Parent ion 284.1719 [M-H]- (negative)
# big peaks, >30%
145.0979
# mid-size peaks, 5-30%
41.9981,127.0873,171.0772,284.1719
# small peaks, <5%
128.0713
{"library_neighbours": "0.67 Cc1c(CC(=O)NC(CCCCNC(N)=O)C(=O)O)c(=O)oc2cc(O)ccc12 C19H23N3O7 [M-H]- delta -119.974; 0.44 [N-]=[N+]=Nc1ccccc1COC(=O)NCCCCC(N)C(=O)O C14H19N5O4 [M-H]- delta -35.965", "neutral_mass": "285.1801", "formula": "C12H23N5O3", "precursor_ion": "C12H22N5O3-", "fragments": "171.0772 C7H11N2O3-, 145.0979 C6H13N2O2-, 41.9981 CNO-", "diagnostic_ions": "41.9981 = cyanate", "name": "DiZPK", "smiles": "O=C(O)C(N)CCCCNC(=O)NCCCC1(C)N=N1", "instrument": "Orbitrap ID-X", "collision_energy": "NCE 15/20/60 merged"}
